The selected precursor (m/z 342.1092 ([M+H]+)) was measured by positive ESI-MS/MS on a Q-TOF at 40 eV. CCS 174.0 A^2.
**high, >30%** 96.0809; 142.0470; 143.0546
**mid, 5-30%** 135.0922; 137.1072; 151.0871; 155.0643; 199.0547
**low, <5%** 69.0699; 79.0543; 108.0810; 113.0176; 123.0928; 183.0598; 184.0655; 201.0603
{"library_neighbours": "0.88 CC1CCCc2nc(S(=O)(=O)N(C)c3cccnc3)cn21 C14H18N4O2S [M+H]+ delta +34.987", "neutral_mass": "341.1010", "formula": "C15H17F2N3O2S", "name": "N-(3,4-difluorophenyl)-N,5-dimethyl-5H,6H,7H,8H-imidazo[1,2-a]pyridine-2-sulfonamide", "smiles": "CC1CCCc2nc(S(=O)(=O)N(C)c3ccc(F)c(F)c3)cn21"}
